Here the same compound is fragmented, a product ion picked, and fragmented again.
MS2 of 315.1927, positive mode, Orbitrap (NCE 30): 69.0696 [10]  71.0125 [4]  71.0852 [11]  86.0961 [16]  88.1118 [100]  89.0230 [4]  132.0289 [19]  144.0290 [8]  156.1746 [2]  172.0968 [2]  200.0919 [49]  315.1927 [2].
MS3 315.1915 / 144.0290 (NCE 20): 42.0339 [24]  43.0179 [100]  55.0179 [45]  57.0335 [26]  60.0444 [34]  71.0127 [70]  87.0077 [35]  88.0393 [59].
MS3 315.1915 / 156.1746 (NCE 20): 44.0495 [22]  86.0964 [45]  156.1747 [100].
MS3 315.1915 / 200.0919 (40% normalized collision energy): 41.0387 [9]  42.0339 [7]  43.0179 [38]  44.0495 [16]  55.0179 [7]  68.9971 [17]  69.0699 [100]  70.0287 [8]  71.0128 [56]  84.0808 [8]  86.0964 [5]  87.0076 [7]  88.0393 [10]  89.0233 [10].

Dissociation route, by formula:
C15H27N2O5+, minus C10H21NO gives C5H6NO4+
C15H27N2O5+, minus C5H5NO5 gives C10H22N+
C15H27N2O5+, minus C6H13NO gives C9H14NO4+
ADDUCT: [M+H]+
FORMULA: C15H26N2O5
SMILES: CC(C)CCNC(=O)C(CC(C)C)NC(=O)C1OC1C(=O)O
NAME: e-64c
